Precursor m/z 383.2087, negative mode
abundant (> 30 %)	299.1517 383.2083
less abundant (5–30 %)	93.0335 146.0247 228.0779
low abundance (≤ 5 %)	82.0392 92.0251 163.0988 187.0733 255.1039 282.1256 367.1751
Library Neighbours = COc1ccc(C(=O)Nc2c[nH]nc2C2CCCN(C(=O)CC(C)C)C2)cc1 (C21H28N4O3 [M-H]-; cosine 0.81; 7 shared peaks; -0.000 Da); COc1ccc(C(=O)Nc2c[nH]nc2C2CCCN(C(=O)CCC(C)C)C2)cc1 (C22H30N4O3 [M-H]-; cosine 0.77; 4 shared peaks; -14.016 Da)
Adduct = [M-H]-
Formula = C21H28N4O3
Precursor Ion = C21H27N4O3-
Fragments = 299.1517 C16H19N4O2-, 228.0779 C12H10N3O2-, 93.0335 C6H5O-
Rdbe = 10
Groups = amide; methoxy; benzene ring; piperidine; pyrazole
Smiles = CCCCC(=O)N1CCCC(c2n[nH]cc2NC(=O)c2ccc(OC)cc2)C1
Name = 4-methoxy-N-[3-(1-pentanoylpiperidin-3-yl)-1H-pyrazol-4-yl]benzamide
Instrument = Bruker timsTOF Pro 2
Collision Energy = stepped 20/40/60 eV
Ccs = 207.0
